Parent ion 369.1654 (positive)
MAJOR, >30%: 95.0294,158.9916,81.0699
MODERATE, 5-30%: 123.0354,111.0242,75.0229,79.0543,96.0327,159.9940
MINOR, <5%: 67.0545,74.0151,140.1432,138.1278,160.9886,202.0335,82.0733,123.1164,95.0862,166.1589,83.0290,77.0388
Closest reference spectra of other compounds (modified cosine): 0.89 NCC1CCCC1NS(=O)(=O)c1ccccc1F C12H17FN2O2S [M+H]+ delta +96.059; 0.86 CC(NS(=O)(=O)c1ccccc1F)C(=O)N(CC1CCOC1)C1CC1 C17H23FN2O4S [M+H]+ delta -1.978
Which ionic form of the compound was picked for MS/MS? [M+H]+
What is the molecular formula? C18H25FN2O3S
What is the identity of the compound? 2-fluoro-N-[(2S)-1-(2-methyl-octahydro-1H-indol-1-yl)-1-oxopropan-2-yl]benzene-1-sulfonamide
Proposed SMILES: CC(NS(=O)(=O)c1ccccc1F)C(=O)N1C(C)CC2CCCCC21
Which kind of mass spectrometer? Bruker timsTOF Pro 2
CE: 60 eV
Collision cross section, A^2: 181.9
